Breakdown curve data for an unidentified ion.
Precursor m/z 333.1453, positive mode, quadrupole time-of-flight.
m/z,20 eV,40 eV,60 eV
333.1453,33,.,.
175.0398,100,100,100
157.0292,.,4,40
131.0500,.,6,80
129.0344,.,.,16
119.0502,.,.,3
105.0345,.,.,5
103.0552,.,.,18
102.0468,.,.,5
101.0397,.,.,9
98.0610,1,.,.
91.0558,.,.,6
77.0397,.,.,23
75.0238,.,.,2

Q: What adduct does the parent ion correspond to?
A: [M+H]+
Q: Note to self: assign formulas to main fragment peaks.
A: 175.0398 C10H7O3+; 157.0292 C10H5O2+; 131.0500 C9H7O+; 129.0344 C9H5O+; 103.0552 C8H7+; 77.0397 C6H5+
Q: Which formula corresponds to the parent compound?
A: C17H20N2O5
Q: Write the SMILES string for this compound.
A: CC(=O)NCC1CN(Cc2ccc3oc(C(=O)O)cc3c2)CCO1
